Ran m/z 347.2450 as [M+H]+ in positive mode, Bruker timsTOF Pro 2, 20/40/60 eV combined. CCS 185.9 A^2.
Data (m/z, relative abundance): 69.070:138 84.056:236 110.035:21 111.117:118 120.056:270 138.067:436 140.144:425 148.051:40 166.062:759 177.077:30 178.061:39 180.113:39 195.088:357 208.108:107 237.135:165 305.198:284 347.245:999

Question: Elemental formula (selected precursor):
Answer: C19H31N4O2+
Question: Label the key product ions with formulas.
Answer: 305.198 C16H25N4O2+; 237.135 C11H17N4O2+; 195.088 C8H11N4O2+; 166.062 C7H8N3O2+; 140.144 C9H18N+; 138.067 C6H8N3O+; 120.056 C6H6N3+; 84.056 C3H6N3+
Question: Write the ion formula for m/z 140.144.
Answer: C9H18N+
Question: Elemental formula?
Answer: C19H30N4O2
Question: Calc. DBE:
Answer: 7
Question: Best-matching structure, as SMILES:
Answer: C1(N2CC(C(=O)Nc3ccnn3C(C)C)CC2=O)CCCC(C)C1C
